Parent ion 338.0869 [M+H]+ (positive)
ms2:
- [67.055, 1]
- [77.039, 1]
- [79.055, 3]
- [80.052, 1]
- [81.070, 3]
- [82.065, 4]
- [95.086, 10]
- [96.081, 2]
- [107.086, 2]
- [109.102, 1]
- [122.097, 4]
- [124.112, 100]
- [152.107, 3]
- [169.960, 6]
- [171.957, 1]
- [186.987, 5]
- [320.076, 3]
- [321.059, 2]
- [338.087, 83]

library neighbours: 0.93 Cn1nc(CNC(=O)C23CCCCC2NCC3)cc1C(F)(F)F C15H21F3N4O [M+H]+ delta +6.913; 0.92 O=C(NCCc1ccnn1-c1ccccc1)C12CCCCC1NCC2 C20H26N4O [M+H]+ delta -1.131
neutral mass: 337.0790
formula: C15H20BrN3O
precursor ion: C15H21BrN3O+
fragments: 186.987 C6H8BrN2+; 169.960 C6H5BrN+; 124.112 C8H14N+; 122.097 C8H12N+; 95.086 C7H11+
groups: amide; secondary amine; pyridine; pyrrolidine; aryl bromide
smiles: O=C(NCc1ncccc1Br)C12CCCCC1NCC2
instrument: Bruker timsTOF Pro 2
collision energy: 20/40/60 eV combined
ccs: 173.7
